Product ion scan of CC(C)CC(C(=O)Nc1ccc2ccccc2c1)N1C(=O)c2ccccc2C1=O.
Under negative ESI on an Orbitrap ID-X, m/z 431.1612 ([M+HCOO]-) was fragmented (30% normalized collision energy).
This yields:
peak m/z RelativeIntensity Annotation
1 146.0241 93 C8H4NO2-
2 159.0318 17 C9H5NO2-
3 167.0575 4 C8H9NO3-
4 216.1024 5 C13H14NO2-
5 385.1557 100 C24H21N2O3-
